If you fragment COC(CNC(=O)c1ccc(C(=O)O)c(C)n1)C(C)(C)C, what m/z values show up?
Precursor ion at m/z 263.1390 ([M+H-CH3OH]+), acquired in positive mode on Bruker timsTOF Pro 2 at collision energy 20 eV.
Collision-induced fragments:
peak_mz,I,annotation
135.1166,9,
136.0384,11,C7H6NO2+
164.0346,6,C8H6NO3+
181.0602,7,C8H9N2O3+
193.0615,100,C9H9N2O3+
Ion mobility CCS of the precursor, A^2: 162.6
